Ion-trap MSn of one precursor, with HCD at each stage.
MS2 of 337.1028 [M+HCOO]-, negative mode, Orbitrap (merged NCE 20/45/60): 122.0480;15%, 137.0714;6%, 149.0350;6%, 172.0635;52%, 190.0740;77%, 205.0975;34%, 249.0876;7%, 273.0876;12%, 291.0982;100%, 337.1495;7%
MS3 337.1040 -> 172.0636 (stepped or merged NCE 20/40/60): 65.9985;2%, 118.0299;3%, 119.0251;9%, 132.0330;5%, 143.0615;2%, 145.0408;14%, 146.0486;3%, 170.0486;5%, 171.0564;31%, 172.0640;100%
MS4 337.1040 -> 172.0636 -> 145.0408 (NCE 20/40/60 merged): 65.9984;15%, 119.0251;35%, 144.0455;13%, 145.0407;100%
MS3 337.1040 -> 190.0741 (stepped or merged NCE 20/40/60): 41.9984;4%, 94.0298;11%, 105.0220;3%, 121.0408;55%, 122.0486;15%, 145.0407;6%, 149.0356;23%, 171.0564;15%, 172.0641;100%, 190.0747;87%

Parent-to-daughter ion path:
C15H17N2O7- -(C5H9O6)-> C10H8N2O- -(C2H3)-> C8H5N2O-
C15H17N2O7- -(C5H7O5)-> C10H10N2O2-
Write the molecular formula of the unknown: C14H16N2O5. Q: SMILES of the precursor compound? COc1ccc(NC(C)=O)c(NC(=O)C2CC2C(=O)O)c1.
